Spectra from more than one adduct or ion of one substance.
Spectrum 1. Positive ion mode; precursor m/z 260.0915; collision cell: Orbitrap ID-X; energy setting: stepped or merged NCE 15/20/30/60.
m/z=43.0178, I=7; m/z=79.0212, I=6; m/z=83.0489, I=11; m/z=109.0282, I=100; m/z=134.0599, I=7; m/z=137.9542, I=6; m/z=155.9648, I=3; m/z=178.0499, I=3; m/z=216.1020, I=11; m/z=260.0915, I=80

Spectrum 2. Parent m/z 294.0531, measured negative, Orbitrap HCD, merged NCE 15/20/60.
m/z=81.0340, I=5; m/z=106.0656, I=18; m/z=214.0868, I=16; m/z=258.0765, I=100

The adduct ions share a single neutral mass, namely 259.0842 from 260.0915 as [M+H]+; 259.0837 from 294.0531 as [M+Cl]-.
Formula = C14H13NO4
Fragments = from the [M+H]+ precursor, 216.1020 C13H14NO2+; 178.0499 C9H8NO3+; 134.0599 C8H8NO+; 109.0282 C6H5O2+; 83.0489 C5H7O+
Smiles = C(=O)(O)c1ccc(NC(=O)c2ccoc2C)cc1C
